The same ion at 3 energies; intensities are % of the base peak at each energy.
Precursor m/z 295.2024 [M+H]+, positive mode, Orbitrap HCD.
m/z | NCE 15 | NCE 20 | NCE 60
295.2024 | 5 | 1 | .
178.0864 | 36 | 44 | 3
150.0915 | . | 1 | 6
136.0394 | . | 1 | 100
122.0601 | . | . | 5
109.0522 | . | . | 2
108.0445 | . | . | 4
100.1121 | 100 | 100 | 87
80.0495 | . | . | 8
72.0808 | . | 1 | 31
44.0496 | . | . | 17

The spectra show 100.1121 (C6H14N+) as the strongest signal at low energy, with 136.0394 (C7H6NO2+) taking its place at high energy.
What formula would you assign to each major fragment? 178.0864 C10H12NO2+, 136.0394 C7H6NO2+, 100.1121 C6H14N+, 72.0808 C4H10N+, 44.0496 C2H6N+
Which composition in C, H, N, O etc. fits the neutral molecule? C16H26N2O3
Into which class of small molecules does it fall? Benzene and substituted derivatives / Benzoic acids and derivatives
Give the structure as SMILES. CCCOc1cc(N)ccc1C(=O)OCCN(CC)CC
Which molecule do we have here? Propoxycaine
